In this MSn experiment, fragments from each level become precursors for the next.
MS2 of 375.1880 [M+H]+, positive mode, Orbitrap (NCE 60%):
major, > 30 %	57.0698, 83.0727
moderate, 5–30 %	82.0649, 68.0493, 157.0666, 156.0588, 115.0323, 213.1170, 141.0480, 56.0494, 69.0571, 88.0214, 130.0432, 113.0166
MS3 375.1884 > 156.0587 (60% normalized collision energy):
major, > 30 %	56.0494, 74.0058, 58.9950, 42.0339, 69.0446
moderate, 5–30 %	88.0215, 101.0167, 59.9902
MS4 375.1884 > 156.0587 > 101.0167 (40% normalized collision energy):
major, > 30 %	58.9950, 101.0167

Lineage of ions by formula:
C16H31N4O2S2+ -(C10H21NO2S)-> C6H10N3S+ -(C3H5N)-> C3H5N2S+
Question: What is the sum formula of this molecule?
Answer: C16H30N4O2S2
Question: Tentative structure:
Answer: n1sc(N2CCCN(S(=O)(=O)CCCC(C)(C)C)CC2)nc1CC
